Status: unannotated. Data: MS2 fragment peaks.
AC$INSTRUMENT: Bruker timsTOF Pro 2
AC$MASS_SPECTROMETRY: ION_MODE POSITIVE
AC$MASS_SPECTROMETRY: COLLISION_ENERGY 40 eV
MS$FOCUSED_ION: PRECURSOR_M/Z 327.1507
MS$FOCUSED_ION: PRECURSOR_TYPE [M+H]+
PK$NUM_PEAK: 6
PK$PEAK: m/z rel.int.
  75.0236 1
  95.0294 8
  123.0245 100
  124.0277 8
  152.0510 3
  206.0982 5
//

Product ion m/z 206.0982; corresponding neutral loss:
C7H7NO
Neutral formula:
C19H19FN2O2
What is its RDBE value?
11
Structural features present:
amide; benzene ring; piperidine; aryl fluoride
Resolved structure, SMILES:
O=C(Nc1ccccc1)C1CCCN(C(=O)c2ccccc2F)C1
